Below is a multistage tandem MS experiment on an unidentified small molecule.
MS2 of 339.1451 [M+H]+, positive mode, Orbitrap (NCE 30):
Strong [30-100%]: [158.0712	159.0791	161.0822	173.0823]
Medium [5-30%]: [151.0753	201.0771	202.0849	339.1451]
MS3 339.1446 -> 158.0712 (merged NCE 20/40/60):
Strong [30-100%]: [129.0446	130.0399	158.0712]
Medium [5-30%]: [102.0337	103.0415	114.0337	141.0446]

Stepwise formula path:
C18H19N4O3+ -(C9H11NO3)-> C9H8N3+
Provide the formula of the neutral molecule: C18H18N4O3
Propose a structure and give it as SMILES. N(N=C1N=C(N)c2ccccc21)C(=O)COc1ccccc1OCC
